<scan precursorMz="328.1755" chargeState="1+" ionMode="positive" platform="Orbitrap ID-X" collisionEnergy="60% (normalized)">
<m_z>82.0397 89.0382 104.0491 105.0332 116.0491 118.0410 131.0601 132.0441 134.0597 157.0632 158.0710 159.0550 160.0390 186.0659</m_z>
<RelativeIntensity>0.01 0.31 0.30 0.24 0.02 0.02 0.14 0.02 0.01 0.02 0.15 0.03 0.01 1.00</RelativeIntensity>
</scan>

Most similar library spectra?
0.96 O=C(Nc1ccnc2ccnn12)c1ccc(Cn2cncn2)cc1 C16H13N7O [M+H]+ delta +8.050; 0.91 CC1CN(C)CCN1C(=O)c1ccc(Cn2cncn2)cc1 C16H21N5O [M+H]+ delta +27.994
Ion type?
[M+H]+
Molecular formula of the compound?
C17H21N5O2
Can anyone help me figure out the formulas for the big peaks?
186.0659 C10H8N3O+, 158.0710 C9H8N3+, 105.0332 C7H5O+, 104.0491 C7H6N+, 89.0382 C7H5+
Annotated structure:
CN(C)C(=O)C1CCCN1C(=O)c1ccc(Cn2cncn2)cc1
